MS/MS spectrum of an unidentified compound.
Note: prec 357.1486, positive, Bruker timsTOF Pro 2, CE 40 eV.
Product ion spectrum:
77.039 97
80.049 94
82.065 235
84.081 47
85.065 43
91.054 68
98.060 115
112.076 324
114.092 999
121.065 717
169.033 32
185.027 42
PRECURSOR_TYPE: [M+H]+
Peak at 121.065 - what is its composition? C8H9O+
Q: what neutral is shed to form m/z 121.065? C8H16N2O4S
Identify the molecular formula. C16H24N2O5S
Which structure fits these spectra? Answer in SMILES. CCOc1cccc(S(=O)(=O)N2CCCC2(COC)C(=O)NC)c1
